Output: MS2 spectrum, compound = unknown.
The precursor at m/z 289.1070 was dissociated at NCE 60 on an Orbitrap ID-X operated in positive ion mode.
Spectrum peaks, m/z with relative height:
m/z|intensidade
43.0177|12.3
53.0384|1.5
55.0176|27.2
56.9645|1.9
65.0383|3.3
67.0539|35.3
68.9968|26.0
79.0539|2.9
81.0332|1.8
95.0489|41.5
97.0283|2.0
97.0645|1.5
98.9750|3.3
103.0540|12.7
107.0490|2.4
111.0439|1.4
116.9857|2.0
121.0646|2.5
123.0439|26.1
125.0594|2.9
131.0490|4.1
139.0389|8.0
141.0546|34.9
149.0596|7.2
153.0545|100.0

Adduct [M+H]+ -> M = 289.1070 - 1.0073 = 288.0997 Da
Exam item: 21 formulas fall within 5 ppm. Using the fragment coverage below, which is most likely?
C16H16O5 -0.2 ppm, 98%
C14H18F2O2S +0.6 ppm, 98%
C9H16N6O3S -2.6 ppm, 98%
Fragment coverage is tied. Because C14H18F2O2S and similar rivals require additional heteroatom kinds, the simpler C16H16O5 is chosen (-0.2 ppm; RDBE 9).
Product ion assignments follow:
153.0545 C8H9O3+, loss of C8H8O2
141.0546 C7H9O3+, loss of C9H8O2
139.0389 C7H7O3+, loss of C9H10O2
123.0439 C7H7O2+, loss of C9H10O3
103.0540 C8H7+, loss of C8H10O5
95.0489 C6H7O+, loss of C10H10O4
67.0539 C5H7+, loss of C11H10O5
55.0176 C3H3O+, loss of C13H14O4
43.0177 C2H3O+, loss of C14H14O4
Fragment-to-structure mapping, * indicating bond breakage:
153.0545 *Cc1c(O)cc(O)cc1OC
141.0546 *c1c(O)cc(O)cc1OC
139.0389 *c1c(O)cc(O)cc1OC
123.0439 *C(=O)c1ccc(O)cc1
Anyone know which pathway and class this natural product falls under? Shikimates and Phenylpropanoids / Flavonoids / Chalcones
Top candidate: Loureirin D, C16H16O5, SMILES COc1cc(O)cc(O)c1CCC(=O)c1ccc(O)cc1
